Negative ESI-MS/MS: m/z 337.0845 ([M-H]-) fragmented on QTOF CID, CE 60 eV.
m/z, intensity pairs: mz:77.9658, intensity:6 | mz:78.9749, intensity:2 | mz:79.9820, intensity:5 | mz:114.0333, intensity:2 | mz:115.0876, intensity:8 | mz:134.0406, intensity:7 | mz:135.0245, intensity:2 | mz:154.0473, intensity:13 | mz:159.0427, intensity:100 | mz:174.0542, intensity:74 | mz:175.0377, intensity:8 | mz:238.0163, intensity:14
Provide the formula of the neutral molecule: C13H17F3N2O3S. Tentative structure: S(=O)(=O)(NCC(=O)NC(C)C)c1ccc(C)c(C(F)(F)F)c1.
